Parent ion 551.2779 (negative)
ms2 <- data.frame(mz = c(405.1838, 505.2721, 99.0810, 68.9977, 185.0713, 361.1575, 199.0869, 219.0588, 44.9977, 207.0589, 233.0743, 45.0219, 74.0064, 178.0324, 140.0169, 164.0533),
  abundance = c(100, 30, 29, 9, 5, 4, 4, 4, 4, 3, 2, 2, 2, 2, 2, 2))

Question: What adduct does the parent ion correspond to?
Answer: [M+HCOO]-
Question: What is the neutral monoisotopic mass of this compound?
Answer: 506.2814
Question: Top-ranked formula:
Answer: C27H42N2O5S
Question: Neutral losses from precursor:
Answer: CH2O2 (formic acid from the adduct) to 505.2721
Question: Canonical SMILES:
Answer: CC(=Cc1csc(C)n1)C1CC2OC2(C)CCCC(C)C(O)C(C)C(=O)C(C)(C)C(O)CC(=O)N1
Question: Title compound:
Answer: Ixabepilone
Question: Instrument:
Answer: Orbitrap ID-X
Question: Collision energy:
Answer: merged NCE 15/20/60
